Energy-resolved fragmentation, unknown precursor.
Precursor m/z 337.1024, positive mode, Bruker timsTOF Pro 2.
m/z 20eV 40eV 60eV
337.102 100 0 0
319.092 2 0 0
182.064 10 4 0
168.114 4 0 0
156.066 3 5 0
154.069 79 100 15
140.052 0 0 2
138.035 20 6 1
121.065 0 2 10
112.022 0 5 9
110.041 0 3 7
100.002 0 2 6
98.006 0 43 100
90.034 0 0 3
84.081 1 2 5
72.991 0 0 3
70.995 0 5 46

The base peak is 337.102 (C16H18FN2O3S+) when the collision energy is low and 98.006 (C4H4NS+) when it is high.
Ionization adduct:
[M+H]+
Exercise: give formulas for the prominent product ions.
182.064 C9H12NOS+; 154.069 C8H12NS+; 138.035 C7H5FNO+; 98.006 C4H4NS+
Deduce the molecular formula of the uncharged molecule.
C16H17FN2O3S
Structure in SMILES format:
s1cc(CC(=O)Nc2cc(C(=O)O)ccc2F)nc1C(C)(C)C
